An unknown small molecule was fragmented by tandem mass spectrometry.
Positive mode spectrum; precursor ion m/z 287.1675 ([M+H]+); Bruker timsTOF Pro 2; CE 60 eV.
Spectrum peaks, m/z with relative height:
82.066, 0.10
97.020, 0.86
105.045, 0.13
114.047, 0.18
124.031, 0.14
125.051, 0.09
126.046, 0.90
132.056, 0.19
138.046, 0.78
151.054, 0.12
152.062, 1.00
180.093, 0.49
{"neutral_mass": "286.1594", "precursor_ion": "C16H20FN4+", "fragments": "152.062 C7H7FN3+, 126.046 C5H5FN3+, 97.020 C4H2FN2+", "formula": "C16H19FN4", "rdbe": "9", "name": "N-{[1-(6-fluoropyrimidin-4-yl)pyrrolidin-2-yl]methyl}-N-methylaniline", "smiles": "CN(CC1CCCN1c1cc(F)ncn1)c1ccccc1"}
